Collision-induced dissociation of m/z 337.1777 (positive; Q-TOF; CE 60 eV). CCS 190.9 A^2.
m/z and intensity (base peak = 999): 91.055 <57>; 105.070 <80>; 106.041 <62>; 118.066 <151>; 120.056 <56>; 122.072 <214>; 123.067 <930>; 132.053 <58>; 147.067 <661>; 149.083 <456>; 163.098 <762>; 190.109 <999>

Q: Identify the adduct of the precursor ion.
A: [M+H]+
Q: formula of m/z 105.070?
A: C8H9+
Q: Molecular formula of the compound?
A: C18H20N6O
Q: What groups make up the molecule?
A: amide, aniline nitrogen, benzene ring, pyrazole, pyrimidine
Q: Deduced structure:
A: Cc1nc(NC(C)C(=O)N2Cc3ccccc3C2)c2cnn(C)c2n1
